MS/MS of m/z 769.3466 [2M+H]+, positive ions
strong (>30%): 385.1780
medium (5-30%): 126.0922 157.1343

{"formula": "C19H21FN6O2", "fragments": "385.1780 C19H22FN6O2+, 157.1343 C8H17N2O+, 126.0922 C7H12NO+", "groups": "tertiary amine, nitrile, urea, benzene ring, piperidine, morpholine, pyrazole", "smiles": "CN(C(=O)Nc1ccn(-c2cccc(F)c2C#N)n1)C1CCN2CCOC1C2", "instrument": "Bruker timsTOF Pro 2", "collision_energy": "stepped 20/40/60 eV", "ccs": "276.2"}
